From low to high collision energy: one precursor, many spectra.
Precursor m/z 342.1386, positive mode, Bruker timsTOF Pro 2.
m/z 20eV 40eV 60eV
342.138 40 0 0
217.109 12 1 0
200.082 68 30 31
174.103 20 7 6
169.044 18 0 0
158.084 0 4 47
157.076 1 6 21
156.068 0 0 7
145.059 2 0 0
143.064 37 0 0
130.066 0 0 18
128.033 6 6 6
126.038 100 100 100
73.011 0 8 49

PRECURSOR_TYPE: [M+H]+. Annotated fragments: 217.109 C11H13N4O+, 200.082 C11H10N3O+, 174.103 C10H12N3+, 169.044 C7H9N2OS+, 158.084 C10H10N2+, 157.076 C10H9N2+, 143.064 C6H11N2S+, 126.038 C6H8NS+. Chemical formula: C17H19N5OS. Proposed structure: Cc1cnc(C(C)NC(=O)NCc2cccc(-n3ccnc3)c2)s1.
